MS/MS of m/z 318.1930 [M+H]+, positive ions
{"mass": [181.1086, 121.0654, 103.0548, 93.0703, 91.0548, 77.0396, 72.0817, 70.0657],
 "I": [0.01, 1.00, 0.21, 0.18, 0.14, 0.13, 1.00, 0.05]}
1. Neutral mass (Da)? 317.1852
2. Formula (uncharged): C16H23N5O2
3. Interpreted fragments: 121.0654 C8H9O+; 103.0548 C8H7+; 72.0817 C4H10N+
4. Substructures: phenol; tertiary amine; urea; benzene ring; pyrazole
5. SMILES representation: O=C(Nc1ccn(CCN(C)C)n1)NC(C)c1cccc(O)c1
6. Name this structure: 3-{1-[2-(dimethylamino)ethyl]-1H-pyrazol-3-yl}-1-[(1S)-1-(3-hydroxyphenyl)ethyl]urea
7. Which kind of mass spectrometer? Bruker timsTOF Pro 2
8. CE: 40 eV
9. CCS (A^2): 176.2
